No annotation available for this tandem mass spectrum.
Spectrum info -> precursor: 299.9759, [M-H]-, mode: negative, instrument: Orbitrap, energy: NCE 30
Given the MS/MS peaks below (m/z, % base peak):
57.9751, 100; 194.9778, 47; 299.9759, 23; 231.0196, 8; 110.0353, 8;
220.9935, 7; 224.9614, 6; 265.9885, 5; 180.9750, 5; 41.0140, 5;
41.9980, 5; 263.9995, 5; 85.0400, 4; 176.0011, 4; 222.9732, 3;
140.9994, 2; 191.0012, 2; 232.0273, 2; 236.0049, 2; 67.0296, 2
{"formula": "C11H9Cl2N3OS", "smiles": "Cc1n[nH]c(SCc2ccc(Cl)cc2Cl)nc1=O"}
